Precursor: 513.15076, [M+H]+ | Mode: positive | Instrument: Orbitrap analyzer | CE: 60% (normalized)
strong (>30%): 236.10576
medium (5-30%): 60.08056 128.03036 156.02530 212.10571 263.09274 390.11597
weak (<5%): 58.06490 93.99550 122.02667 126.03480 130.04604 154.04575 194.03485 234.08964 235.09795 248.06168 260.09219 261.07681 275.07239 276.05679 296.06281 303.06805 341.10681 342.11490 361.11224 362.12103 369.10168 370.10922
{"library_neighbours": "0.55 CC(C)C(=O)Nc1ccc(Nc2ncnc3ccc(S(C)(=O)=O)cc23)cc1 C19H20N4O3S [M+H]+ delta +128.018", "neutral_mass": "512.1442", "candidate_formulas": "C21H20F4N6O5 (+0.7 ppm), C24H22F2N6O3S (-1.4 ppm), C17H28N4O12S (+2.0 ppm); 256 CHNOPSFCl formulas within 5 ppm", "formula": "C24H22F2N6O3S", "precursor_ion": "C24H23F2N6O3S+", "fragments": "390.11597 C21H14F2N5O+, 342.11490 C20H13FN5+, 263.09274 C15H11N4O+, 156.02530 C7H4F2NO+, 128.03036 C6H4F2N+, 60.08056 C3H10N+", "rdbe": "16", "class": "Organic oxygen compounds > Organooxygen compounds > Carbonyl compounds", "smiles": "CCN(C)S(=O)(=O)Nc1ccc(F)c(C(=O)c2c[nH]c3ncc(-c4cnc(C5CC5)nc4)cc23)c1F"}
